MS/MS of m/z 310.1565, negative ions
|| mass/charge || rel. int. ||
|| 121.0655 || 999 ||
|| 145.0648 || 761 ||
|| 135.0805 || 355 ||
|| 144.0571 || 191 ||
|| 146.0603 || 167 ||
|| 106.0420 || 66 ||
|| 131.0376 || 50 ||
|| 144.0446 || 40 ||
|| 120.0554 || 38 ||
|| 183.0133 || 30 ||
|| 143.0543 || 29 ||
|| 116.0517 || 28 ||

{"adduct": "[M-H]-", "candidate_formulas": "C18H21N3O2 (+1.3 ppm), C13H24F3N3S (-1.7 ppm), C14H27ClFNO3 (-8.3 ppm), C16H20F3N3 (+9.1 ppm); 26 CHNOPSFCl formulas within 10 ppm", "formula": "C18H21N3O2", "groups": "amide, benzene ring, pyrazole", "smiles": "Cc1ccc2c(c1C)OCC2NC(=O)c1cc(C2CC2)nn1C", "name": "3-cyclopropyl-N-(6,7-dimethyl-2,3-dihydro-1-benzofuran-3-yl)-1-methyl-1H-pyrazole-5-carboxamide", "instrument": "Bruker timsTOF Pro 2", "collision_energy": "60 eV", "ccs": "186.3"}
